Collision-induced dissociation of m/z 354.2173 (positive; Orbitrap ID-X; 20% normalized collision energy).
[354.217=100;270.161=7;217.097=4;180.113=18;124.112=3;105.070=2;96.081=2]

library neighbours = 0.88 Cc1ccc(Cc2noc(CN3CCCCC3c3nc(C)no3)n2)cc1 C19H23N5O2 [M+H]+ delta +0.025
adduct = [M+H]+
formula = C21H27N3O2
fragments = 270.161 C16H20N3O+; 217.097 C12H13N2O2+
smiles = COc1cc2nccc(N3CC(N4CC5CCCC5C4)C3)c2cc1OC
